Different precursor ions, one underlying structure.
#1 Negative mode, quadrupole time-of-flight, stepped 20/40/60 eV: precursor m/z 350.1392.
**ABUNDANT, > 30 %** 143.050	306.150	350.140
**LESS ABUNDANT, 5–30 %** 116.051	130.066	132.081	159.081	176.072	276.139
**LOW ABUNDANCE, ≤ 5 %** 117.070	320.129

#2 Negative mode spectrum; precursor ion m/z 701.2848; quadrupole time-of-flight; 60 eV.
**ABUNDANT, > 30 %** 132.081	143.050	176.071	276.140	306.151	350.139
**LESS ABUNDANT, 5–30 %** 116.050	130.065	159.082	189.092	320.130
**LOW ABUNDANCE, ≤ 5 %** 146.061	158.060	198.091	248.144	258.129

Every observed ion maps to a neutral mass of 351.1465 from 350.1392 as [M-H]-, 351.1460 from 701.2848 as [2M-H]-.
1. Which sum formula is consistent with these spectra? C21H21NO4
2. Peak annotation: from the [2M-H]- precursor, 350.139 C21H20NO4-; 306.151 C20H20NO2-; 276.140 C19H18NO-; 176.071 C10H10NO2-; 143.050 C10H7O-
3. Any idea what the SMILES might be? c1ccc(C2COCC2C(=O)N2CC(CC(=O)O)c3ccccc32)cc1
